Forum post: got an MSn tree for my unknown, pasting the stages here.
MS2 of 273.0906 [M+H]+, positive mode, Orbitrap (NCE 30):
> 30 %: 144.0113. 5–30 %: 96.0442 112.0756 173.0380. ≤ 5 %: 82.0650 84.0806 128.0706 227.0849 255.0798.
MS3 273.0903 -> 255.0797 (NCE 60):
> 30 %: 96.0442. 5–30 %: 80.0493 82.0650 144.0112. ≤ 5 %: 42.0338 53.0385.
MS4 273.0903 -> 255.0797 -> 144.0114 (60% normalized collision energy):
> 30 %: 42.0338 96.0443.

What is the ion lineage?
C11H17N2O4S+ -(H2O)-> C11H15N2O3S+ -(C6H9NO)-> C5H6NO2S+
- Formula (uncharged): C11H16N2O4S
- What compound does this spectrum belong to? 1-[(1-methyl-1H-pyrrol-3-yl)sulfonyl]piperidine-4-carboxylic acid
- Annotated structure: Cn1ccc(S(=O)(=O)N2CCC(C(=O)O)CC2)c1
